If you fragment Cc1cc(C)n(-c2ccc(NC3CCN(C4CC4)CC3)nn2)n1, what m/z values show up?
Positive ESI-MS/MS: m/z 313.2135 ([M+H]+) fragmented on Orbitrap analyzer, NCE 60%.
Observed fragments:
242.140 16 C13H16N5+
124.112 57 C8H14N+
96.080 33 C6H10N+
84.080 17 C5H10N+
82.065 19 C5H8N+
70.065 49 C4H8N+
67.054 19 C5H7+
55.054 100 C4H7+
